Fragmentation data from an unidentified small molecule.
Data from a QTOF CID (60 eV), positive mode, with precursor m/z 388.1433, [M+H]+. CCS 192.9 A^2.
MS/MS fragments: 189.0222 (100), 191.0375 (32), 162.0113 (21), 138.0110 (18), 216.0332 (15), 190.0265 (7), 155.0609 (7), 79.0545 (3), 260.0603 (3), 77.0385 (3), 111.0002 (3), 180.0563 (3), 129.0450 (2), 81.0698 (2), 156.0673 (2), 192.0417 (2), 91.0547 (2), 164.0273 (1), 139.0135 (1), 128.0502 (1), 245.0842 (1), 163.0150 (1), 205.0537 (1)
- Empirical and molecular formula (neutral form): C20H22ClN3O3
- Suggested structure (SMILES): O=C(c1ccnc(-c2ccc(Cl)cc2)n1)N1CCOCC2(CCOCC2)C1
